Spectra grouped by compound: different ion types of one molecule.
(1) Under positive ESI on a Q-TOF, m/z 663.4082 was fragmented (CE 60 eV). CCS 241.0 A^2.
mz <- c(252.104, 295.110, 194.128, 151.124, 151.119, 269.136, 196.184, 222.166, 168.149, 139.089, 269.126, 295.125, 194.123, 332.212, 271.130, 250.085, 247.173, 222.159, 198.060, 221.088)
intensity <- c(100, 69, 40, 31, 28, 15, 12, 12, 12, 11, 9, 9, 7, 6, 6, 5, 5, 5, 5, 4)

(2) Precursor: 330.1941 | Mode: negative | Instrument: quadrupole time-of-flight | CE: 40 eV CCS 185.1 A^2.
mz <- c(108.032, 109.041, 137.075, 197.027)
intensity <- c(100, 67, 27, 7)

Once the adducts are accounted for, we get 331.2005 from 663.4082 as [2M+H]+; 331.2014 from 330.1941 as [M-H]-.
Formula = C17H25N5O2
Fragments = from the [M-H]- precursor, 109.041 C5H5N2O-
Name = 1-(2-ethoxypyridin-3-yl)-3-[1-(1,3,5-trimethyl-1H-pyrazol-4-yl)propan-2-yl]urea
Smiles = CCOc1ncccc1NC(=O)NC(C)Cc1c(C)nn(C)c1C
